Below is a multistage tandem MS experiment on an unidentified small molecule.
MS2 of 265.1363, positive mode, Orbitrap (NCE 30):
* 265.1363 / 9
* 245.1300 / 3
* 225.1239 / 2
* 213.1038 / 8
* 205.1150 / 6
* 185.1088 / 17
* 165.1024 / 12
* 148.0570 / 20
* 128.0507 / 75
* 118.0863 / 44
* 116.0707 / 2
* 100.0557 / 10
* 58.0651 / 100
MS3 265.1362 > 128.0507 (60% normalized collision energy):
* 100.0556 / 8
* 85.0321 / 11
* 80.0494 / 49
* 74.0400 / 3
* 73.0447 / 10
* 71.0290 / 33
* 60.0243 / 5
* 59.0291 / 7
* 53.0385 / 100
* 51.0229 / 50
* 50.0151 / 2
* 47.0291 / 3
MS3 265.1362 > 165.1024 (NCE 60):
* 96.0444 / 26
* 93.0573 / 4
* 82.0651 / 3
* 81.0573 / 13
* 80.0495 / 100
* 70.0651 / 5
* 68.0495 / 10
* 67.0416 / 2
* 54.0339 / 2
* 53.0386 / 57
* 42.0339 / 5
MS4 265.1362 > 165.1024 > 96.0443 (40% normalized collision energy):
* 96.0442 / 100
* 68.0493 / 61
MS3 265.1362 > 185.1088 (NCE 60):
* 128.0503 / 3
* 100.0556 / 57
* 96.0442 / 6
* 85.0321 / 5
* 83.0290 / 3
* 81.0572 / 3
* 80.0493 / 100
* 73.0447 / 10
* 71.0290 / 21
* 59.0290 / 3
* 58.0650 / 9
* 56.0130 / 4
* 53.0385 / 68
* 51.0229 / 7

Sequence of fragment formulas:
C11H19F2N2O3+ -(C5H12FNO2)-> C6H7FNO+
C11H19F2N2O3+ -(C2H6F2O2)-> C9H13N2O+ -(C4H7N)-> C5H6NO+
C11H19F2N2O3+ -(C2H5FO2)-> C9H14FN2O+
Adduct: [M+H]+
Formula: C11H18F2N2O3
Smiles: O=C(OC)C(CC)NC(=O)C1CCNCC1(F)F
Name: methyl 2-[(3,3-difluoropiperidin-4-yl)formamido]butanoate
